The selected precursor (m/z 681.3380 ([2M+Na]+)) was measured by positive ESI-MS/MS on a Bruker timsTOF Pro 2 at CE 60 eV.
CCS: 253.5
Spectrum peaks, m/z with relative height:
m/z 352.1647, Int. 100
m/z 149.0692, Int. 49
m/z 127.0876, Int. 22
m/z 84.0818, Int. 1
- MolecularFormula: C18H23N3O3
- Fragment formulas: 149.0692 C6H10N2NaO+; 127.0876 C6H11N2O+
- Structural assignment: C(=O)(OCC1CCCN1C(N)=O)c1cc2ccccc2n1CCC
